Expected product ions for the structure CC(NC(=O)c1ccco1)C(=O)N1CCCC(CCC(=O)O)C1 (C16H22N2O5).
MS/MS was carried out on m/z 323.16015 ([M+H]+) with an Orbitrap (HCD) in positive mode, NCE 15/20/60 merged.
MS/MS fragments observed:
strong (>30%): 95.01267 96.08067 158.11731
medium (5-30%): 138.05480 140.10695 166.04974
weak (<5%): 81.06978 95.08540
